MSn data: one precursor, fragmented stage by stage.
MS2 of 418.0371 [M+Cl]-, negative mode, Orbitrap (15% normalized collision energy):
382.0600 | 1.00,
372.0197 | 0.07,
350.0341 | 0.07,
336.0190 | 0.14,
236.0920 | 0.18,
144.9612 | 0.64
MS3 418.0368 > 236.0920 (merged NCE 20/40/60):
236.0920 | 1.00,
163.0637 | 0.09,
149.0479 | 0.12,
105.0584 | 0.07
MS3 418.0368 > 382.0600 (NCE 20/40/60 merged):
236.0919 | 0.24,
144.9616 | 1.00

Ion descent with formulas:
C18H19Cl3NO4- -(C6H5Cl3)-> C12H14NO4-
C18H19Cl3NO4- -(ClH)-> C18H18Cl2NO4-
{"formula": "C18H19Cl2NO4", "class": "Organoheterocyclic compounds > Pyridines and derivatives > Hydropyridines", "name": "felodipine", "smiles": "CCOC(=O)C1=C(C)NC(C)=C(C(=O)OC)C1c1cccc(Cl)c1Cl"}
